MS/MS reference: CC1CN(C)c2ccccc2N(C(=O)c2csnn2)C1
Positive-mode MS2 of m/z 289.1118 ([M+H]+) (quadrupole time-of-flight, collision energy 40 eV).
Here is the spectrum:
{"mzs": [84.9744, 119.0608, 133.0766, 135.0916, 157.0767, 158.0845, 162.1155, 171.0921, 176.1312, 185.1073, 199.0873, 213.1023],
 "intensities": [19, 21, 100, 21, 60, 55, 20, 21, 23, 17, 36, 18]}
Ion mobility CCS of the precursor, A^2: 159.1
